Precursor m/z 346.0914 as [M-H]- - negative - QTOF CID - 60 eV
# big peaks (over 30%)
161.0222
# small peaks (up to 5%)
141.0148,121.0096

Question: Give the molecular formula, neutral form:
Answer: C15H16F3NO5
Question: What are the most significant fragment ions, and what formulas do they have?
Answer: 161.0222 C7H4F3O-, 121.0096 C7H2FO-
Question: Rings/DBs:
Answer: 7
Question: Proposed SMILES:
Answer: CC(Oc1ccccc1C(F)(F)F)C(=O)N1CCOC(C(=O)O)C1
